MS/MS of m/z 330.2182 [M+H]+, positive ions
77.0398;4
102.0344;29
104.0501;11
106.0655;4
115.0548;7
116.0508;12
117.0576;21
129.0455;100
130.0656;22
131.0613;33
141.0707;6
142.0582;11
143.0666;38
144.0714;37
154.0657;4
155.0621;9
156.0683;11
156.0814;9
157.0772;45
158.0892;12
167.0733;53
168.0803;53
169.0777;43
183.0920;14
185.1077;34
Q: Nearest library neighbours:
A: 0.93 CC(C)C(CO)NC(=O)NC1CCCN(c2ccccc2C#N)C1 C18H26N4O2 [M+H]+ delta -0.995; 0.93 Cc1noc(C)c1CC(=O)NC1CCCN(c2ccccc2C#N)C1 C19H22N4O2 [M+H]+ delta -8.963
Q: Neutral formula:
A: C19H27N3O2
Q: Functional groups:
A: methoxy, secondary amine, aniline nitrogen, nitrile, benzene ring, piperidine
Q: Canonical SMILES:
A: COC1(CNC2CCCN(c3ccccc3C#N)C2)CCOCC1
Q: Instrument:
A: Bruker timsTOF Pro 2
Q: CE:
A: 60 eV
Q: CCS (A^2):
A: 178.3
